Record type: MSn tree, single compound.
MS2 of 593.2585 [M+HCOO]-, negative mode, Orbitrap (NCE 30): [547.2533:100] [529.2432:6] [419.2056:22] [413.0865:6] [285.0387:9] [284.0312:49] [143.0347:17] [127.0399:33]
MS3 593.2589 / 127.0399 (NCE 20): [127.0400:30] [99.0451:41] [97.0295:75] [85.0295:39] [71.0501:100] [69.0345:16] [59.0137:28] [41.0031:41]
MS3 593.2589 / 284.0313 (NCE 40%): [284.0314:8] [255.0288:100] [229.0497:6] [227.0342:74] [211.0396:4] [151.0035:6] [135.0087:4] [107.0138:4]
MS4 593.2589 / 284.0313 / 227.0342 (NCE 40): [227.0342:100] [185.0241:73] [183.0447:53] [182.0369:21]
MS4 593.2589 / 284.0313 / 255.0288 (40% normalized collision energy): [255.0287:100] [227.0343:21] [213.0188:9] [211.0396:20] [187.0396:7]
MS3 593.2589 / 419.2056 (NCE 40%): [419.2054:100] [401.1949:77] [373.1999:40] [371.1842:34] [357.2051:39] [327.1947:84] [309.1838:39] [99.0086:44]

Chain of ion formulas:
C30H41O12-, minus C24H34O9 gives C6H7O3-
C30H41O12-, minus C7H10O5 gives C23H31O7-
{"formula": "C29H40O10", "smiles": "C1(=O)C=C(C2(O)CCC3(O)C4CCC5CC6OC7OC(C)CC(O)C7(O)OC6CC5(C=O)C4CCC23C)CO1"}
